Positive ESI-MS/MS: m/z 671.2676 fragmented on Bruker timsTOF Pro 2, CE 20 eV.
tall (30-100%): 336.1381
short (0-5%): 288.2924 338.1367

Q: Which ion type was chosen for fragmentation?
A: [2M+H]+
Q: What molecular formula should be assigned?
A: C16H21N3O3S
